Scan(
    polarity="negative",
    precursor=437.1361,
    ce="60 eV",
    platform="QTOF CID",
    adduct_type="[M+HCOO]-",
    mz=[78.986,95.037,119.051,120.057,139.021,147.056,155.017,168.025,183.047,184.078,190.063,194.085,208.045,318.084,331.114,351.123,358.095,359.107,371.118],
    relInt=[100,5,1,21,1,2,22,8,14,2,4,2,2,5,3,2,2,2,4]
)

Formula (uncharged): C17H23F3N2O3S
Give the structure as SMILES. CCc1ccc(C(=O)NC2CCCN(CC(F)(F)F)C2)cc1S(C)(=O)=O
Annotated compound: 4-ethyl-3-methanesulfonyl-N-[1-(2,2,2-trifluoroethyl)piperidin-3-yl]benzamide
